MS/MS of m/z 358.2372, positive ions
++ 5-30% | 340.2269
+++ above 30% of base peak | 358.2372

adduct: [M+H]+
neutral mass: 357.2304
formula: C22H31NO3
neutral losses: H2O (water) to 340.2269
rdbe: 8
np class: Terpenoids > Diterpenoids
groups: ketone, alcohol, tertiary amine, piperidine
smiles: C=C1C2CC3(C1O)C1CC4C5(C)CCC(O)C4(C1N(CC)C5)C3CC2=O
name: Songorine
instrument: Orbitrap ID-X
collision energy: NCE 20%
